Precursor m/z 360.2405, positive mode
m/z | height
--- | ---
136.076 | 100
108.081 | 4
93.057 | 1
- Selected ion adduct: [M+H]+
- Write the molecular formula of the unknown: C19H29N5O2
- Structural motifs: amide
- SMILES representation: Cc1cc(C(=O)NC2CCCCC2Cc2nn(C)c(=O)n2C)c(C)n1C
- Instrument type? Bruker timsTOF Pro 2
- Collision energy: 60 eV
- Collision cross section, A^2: 194.1
